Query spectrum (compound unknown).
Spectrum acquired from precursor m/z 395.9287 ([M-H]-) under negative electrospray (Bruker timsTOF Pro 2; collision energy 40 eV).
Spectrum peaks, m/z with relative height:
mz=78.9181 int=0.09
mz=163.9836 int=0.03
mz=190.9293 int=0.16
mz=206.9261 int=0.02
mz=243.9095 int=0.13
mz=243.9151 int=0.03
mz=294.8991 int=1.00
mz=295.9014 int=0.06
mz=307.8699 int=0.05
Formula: C11H10BrF2N3O2S2
Smiles: CC(C)c1nnc(NS(=O)(=O)c2cc(F)c(Br)cc2F)s1
